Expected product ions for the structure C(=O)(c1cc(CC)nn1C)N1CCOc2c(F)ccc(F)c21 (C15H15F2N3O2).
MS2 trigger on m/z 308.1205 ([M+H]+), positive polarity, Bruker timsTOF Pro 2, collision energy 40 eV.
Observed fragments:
Peak m/z | INTENSITY
----- | -----
170.042 | 100
156.026 | 92
137.072 | 59
109.077 | 23
142.047 | 15
166.098 | 15
143.031 | 11
280.089 | 11
CCS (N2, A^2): 164.9
